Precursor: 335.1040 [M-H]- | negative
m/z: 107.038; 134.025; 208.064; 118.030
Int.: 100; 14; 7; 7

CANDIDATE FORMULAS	C19H16N2O4 (+0.8 ppm), C22H15F3 (-3.9 ppm), C11H20F4N2O3S (-5.4 ppm), C13H18F2N2O6 (-6.0 ppm); 83 CHNOPSFCl formulas within 10 ppm
FORMULA	C19H16N2O4
FRAGMENTS	134.025 C7H4NO2-; 118.030 C7H4NO-; 107.038 C6H5NO-
SMILES	O(C)c1ccccc1NC(=O)c1ccccc1NC(=O)c1ccco1
INSTRUMENT	Bruker timsTOF Pro 2
COLLISION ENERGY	60 eV
CCS	175.9
